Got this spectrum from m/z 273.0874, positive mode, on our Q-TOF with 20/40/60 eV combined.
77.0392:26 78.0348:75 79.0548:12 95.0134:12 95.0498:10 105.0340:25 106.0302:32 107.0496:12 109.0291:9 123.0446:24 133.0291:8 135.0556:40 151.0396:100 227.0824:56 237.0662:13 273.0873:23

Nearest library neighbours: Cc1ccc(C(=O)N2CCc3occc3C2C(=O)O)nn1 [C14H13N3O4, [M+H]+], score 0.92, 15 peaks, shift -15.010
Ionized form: [M+H]+
So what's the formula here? C14H12N2O4
Assigned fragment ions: 227.0824 C13H11N2O2+; 151.0396 C8H7O3+; 135.0556 C7H7N2O+; 106.0302 C6H4NO+; 78.0348 C5H4N+
Identify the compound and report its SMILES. c1cc2c(o1)CCN(C(=O)c1ccccn1)C2C(=O)O
